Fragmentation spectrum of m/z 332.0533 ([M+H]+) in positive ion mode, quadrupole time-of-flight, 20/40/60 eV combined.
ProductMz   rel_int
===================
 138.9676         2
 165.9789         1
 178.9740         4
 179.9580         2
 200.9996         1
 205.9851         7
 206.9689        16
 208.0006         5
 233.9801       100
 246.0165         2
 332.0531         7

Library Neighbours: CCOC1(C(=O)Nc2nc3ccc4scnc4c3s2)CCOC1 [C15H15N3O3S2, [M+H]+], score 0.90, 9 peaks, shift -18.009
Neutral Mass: 331.0449
Formula: C15H13N3O2S2
Precursor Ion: C15H14N3O2S2+
Groups: amide, benzene ring, thiazole
Smiles: C=CC1OCCC1C(=O)Nc1nc2ccc3scnc3c2s1
